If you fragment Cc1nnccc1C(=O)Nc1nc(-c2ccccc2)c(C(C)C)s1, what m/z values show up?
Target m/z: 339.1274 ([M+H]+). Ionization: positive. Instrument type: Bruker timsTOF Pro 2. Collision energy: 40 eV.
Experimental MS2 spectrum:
95.061 / 48.8 C5H7N2+;
121.040 / 2.6 C6H5N2O+;
187.034 / 2.2 C10H7N2S+;
202.057 / 2.4 C11H10N2S+;
203.028 / 4.6 C10H7N2OS+;
203.064 / 5.0 C11H11N2S+;
219.096 / 4.1 C12H15N2S+;
230.051 / 5.7 C12H10N2OS+;
245.075 / 100.0 C13H13N2OS+;
322.102 / 4.9 C18H16N3OS+;
339.128 / 2.9 C18H19N4OS+
CCS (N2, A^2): 188.7
